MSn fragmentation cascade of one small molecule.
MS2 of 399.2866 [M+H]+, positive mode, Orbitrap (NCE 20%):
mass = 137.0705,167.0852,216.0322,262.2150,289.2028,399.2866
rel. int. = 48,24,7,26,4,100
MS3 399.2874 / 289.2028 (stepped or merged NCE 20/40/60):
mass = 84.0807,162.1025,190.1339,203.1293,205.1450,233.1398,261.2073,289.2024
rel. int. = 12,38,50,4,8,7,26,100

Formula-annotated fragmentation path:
C22H35N6O+, minus C6H10N2 gives C16H25N4O+
{"formula": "C22H34N6O", "smiles": "CCc1nn(C)cc1C(=O)N(Cc1cc(C)nc(N2CCCCC2)n1)CC(C)C"}
